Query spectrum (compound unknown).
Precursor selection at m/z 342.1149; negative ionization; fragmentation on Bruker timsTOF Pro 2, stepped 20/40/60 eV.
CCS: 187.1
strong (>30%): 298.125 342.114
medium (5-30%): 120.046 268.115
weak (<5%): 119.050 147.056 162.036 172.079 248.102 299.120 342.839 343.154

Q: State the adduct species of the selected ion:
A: [M-H]-
Q: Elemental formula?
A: C19H18FNO4
Q: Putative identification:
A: 3-{[4-(3-fluorophenyl)oxan-4-yl]carbamoyl}benzoic acid
Q: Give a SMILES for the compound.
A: c1(C(=O)O)cccc(C(=O)NC2(c3cccc(F)c3)CCOCC2)c1
